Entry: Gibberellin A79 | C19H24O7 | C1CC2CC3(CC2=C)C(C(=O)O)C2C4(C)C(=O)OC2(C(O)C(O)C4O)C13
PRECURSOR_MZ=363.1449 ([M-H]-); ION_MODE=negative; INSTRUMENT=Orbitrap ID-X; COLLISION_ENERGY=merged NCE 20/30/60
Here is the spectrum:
58.006:13 C2H2O2- | 73.029:17 C3H5O2- | 171.081:15 C12H11O- | 185.097:14 C13H13O- | 215.143:28 C15H19O- | 239.143:46 C17H19O-
245.154:14 C16H21O2- | 257.154:71 C17H21O2- | 303.122:46 C17H19O5- | 317.138:16 C18H21O5- | 335.148:23 C18H23O6- | 363.143:100 C19H23O7-
